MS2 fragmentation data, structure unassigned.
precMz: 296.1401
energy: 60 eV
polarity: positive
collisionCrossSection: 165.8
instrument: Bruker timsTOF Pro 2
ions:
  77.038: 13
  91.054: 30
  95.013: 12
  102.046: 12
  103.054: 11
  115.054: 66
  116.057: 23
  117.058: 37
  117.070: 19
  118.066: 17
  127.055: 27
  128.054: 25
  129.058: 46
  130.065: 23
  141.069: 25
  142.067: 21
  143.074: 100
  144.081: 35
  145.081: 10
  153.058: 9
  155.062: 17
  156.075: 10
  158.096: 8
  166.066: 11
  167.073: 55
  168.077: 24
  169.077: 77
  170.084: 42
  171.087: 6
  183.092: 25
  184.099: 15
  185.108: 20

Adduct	[M+H]+
Fragments	170.084 C11H10N2+, 169.077 C11H9N2+, 167.073 C12H9N+
Formula	C17H17N3O2
Groups	amide; benzene ring; furan; pyrazole
Smiles	c1ccc(CNC(=O)c2ccco2)c(-n2nc(C)cc2C)c1
